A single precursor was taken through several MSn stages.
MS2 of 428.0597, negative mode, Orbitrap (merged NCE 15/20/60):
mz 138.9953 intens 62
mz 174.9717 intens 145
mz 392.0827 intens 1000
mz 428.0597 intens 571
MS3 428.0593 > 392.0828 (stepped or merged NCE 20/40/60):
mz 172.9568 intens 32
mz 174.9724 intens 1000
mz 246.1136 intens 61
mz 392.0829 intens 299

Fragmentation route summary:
C20H21Cl3NO3- -(ClH)-> C20H20Cl2NO3-
adduct	[M+Cl]-
formula	C20H21Cl2NO3
smiles	O=C(NCC1(c2ccccc2)CCOCC1)C(O)c1cc(Cl)cc(Cl)c1
